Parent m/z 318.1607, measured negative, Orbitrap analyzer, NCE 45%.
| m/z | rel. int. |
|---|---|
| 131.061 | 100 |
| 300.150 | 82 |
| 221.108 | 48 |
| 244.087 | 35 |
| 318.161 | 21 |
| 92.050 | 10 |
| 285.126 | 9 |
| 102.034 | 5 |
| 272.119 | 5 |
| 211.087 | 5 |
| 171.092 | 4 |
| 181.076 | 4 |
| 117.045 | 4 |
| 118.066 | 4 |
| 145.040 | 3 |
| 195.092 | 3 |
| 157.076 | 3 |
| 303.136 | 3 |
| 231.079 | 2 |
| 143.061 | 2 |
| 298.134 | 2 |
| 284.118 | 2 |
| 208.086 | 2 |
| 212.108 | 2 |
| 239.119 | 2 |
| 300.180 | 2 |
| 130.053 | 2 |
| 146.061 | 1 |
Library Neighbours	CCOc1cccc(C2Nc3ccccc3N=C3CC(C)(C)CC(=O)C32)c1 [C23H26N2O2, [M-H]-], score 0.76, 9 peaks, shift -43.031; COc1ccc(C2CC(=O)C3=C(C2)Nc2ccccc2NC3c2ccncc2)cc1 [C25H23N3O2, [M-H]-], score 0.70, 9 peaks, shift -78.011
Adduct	[M-H]-
Neutral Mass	319.1685
Candidate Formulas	C10H19F2N9O (-0.3 ppm), C12H25N5O3S (+0.5 ppm), C12H22F5N3O (-1.0 ppm), C20H21N3O (-1.5 ppm), C14H26ClF4N (-3.2 ppm); 9 CHNOPSFCl formulas within 5 ppm
Formula	C20H21N3O
Fragments	300.150 C20H18N3-, 244.087 C16H10N3-, 221.108 C15H13N2-, 131.061 C8H7N2-, 92.050 C6H6N-
Smiles	CC1(C)CC(=O)C2=C(C1)Nc1ccccc1NC2c1ccccn1
